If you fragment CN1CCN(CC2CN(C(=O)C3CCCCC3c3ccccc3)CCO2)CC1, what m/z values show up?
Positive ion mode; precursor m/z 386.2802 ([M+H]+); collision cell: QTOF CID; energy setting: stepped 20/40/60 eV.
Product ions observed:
386.281 100 C23H36N3O2+
91.054 66 C7H7+
200.176 28 C10H22N3O+
159.117 15 C12H15+
81.070 10 C6H9+
113.108 6 C6H13N2+
117.070 6 C9H9+
100.076 3 C5H10NO+
70.065 3 C4H8N+
139.123 3 C8H15N2+
Ion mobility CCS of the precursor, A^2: 189.0
